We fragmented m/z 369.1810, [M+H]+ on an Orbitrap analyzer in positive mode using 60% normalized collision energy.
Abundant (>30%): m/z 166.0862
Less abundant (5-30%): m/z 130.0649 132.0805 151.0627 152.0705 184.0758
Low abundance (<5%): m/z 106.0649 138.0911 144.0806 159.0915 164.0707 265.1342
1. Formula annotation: C21H24N2O4
2. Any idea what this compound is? 19Z-16-epi-Voacarpine
3. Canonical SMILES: C1(=CC)CN2C3Cc4c([nH]c5ccccc45)C2(O)CC1C3(CO)C(=O)OC
